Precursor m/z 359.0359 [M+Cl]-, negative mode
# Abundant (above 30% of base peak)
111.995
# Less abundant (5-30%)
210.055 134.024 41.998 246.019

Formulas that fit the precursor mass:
C18H13ClN2O2 (-0.2 ppm), C11H18ClF4O2P (-1.3 ppm), C14H11F3N4S (+2.6 ppm), C14H14FN2O4P (-3.2 ppm), C7H16Cl2F2N6O2 (-4.6 ppm); 42 CHNOPSFCl formulas within 5 ppm
Proposed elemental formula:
C18H13ClN2O2
Elemental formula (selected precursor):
C18H13Cl2N2O2-
Structure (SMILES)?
O=C(Nc1ccc(Oc2ccccc2)cc1)c1ccnc(Cl)c1
Which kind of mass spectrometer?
Orbitrap ID-X
Which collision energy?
NCE 60%
